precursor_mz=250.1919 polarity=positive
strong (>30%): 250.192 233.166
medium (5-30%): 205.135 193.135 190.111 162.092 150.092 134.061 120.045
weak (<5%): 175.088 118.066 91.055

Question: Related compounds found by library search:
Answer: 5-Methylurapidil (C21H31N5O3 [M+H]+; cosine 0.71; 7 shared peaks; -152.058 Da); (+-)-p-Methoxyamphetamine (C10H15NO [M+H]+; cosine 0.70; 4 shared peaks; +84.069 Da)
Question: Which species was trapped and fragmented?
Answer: [M+H]+
Question: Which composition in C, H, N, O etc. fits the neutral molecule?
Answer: C14H23N3O
Question: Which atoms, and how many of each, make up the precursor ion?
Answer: C14H24N3O+
Question: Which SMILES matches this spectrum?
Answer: COc1ccccc1N1CCN(CCCN)CC1
Question: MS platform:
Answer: Bruker timsTOF Pro 2
Question: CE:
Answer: 20/40/60 eV combined
Question: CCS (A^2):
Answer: 160.0
